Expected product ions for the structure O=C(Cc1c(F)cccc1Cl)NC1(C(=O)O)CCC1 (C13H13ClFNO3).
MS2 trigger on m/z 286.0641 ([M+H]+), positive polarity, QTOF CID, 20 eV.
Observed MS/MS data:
strong (>30%): 116.0715 [C5H10NO2+] 143.0072 [C7H5ClF+] 240.0593 [C12H12ClFNO+]
medium (5-30%): 70.0658 [C4H8N+]
weak (<5%): 268.0535 [C13H12ClFNO2+] 286.0634
CCS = 155.6
